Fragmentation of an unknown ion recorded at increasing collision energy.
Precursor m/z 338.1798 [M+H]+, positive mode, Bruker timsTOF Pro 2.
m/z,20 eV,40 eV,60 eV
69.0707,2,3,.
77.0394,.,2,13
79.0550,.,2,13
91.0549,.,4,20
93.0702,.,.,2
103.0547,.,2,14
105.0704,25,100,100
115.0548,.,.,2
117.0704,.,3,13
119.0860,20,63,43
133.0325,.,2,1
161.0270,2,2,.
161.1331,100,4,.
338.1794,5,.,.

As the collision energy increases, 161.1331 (C12H17+) gives way to 105.0704 (C8H9+) as the dominant ion.
fragments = 161.1331 C12H17+, 105.0704 C8H9+, 103.0547 C8H7+, 91.0549 C7H7+, 79.0550 C6H7+, 77.0394 C6H5+
formula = C18H27NO3S
smiles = O=C(NC(c1cccc(C)c1)C(C)(C)C)C1CCS(=O)(=O)CC1
name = N-[2,2-dimethyl-1-(3-methylphenyl)propyl]-1,1-dioxo-1lambda6-thiane-4-carboxamide
